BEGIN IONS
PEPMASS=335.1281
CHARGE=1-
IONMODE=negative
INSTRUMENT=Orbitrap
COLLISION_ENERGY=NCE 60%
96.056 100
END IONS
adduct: [M+Cl]-
formula: C16H20N4O2
precursor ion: C16H20ClN4O2-
smiles: CC(=O)c1cccc(NC(=O)CC(C)n2nc(C)nc2C)c1
